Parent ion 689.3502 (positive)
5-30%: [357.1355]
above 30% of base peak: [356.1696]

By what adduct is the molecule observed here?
[2M+Na]+
What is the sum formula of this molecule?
C16H23N5O3
Fragmentation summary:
356.1696 C16H23N5NaO3+
Which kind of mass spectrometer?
Bruker timsTOF Pro 2
Energy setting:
40 eV
Collision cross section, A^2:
263.9
